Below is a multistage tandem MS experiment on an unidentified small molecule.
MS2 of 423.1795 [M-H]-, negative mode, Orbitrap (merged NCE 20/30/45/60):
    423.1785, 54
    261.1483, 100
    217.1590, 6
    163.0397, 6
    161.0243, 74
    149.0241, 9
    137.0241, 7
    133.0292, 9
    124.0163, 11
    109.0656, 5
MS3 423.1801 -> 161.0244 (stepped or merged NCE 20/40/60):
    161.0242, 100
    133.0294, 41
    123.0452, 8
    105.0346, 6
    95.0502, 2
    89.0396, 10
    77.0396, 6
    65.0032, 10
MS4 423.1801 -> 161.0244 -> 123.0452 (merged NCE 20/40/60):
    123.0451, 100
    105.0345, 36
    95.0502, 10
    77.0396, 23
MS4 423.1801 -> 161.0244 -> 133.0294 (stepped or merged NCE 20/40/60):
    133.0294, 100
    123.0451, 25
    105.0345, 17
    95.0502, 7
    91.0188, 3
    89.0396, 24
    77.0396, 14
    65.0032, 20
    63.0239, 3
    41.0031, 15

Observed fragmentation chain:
C25H27O6- -(C16H22O3)-> C9H5O3- -(CO)-> C8H5O2-
Formula: C25H28O6
Class: Isoflavonoids / Isoflavans
Name: Orientanol E
Smiles: CC(C)=CCc1c(O)c(CC=C(C)C)c2c(c1O)C(=O)C(c1ccc(O)cc1O)CO2
